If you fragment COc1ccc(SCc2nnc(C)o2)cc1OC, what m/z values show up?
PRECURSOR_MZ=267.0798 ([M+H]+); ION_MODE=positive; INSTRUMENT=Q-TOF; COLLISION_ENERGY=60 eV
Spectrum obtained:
65.039,27|94.041,100|96.003,32|97.011,96|98.047,25|109.011,57|125.006,24|127.022,36
